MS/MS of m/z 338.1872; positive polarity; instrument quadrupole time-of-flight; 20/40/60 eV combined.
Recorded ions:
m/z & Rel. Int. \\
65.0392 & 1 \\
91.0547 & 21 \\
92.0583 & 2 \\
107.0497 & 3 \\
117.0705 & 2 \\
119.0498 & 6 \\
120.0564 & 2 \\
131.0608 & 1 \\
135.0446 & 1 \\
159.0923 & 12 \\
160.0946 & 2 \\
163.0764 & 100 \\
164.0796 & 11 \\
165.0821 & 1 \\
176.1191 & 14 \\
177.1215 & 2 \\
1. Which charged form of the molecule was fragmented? [M+H]+
2. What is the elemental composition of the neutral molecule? C20H23N3O2
3. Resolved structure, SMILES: CCn1c(CNC(C)c2ccc3c(c2)OCCO3)nc2ccccc21
4. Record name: [1-(2,3-dihydro-1,4-benzodioxin-6-yl)ethyl][(1-ethyl-1H-1,3-benzodiazol-2-yl)methyl]amine
